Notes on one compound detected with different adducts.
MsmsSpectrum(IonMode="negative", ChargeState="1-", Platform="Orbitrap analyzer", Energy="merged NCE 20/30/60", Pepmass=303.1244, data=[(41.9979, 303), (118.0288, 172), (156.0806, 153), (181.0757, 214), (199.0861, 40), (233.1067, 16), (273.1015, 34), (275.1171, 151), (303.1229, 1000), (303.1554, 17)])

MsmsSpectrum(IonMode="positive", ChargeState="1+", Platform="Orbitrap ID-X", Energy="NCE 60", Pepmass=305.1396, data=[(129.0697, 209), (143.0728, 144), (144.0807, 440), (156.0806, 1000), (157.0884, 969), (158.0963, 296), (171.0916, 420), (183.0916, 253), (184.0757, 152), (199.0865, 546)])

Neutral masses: 304.1317 from 303.1244 as [M-H]-, 304.1323 from 305.1396 as [M+H]+.
Give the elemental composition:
C18H16N4O
What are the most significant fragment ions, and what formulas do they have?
from the [M-H]- precursor, 199.0861 C12H11N2O-; 181.0757 C12H9N2-; 156.0806 C11H10N-; 41.9979 CNO-
Write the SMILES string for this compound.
C(=O)(NN=Cc1cccnc1)c1cc2cc(C)ccc2nc1C
Identity:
2,6-dimethyl-N'-(3-pyridinylmethylene)-3-quinolinecarbohydrazide
